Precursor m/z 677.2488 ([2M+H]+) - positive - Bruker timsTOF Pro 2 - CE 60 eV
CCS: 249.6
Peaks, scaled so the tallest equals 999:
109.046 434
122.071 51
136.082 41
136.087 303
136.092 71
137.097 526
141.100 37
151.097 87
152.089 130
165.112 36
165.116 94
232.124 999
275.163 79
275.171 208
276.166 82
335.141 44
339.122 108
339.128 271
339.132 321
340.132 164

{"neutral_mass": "338.1213", "fragments": "136.087 C7H10N3+; 122.071 C6H8N3+", "formula": "C15H19FN4O2S", "name": "N-[(5-cyclopropyl-4-methyl-4H-1,2,4-triazol-3-yl)methyl]-1-(2-fluorophenyl)-N-methylmethanesulfonamide", "smiles": "CN(Cc1nnc(C2CC2)n1C)S(=O)(=O)Cc1ccccc1F"}
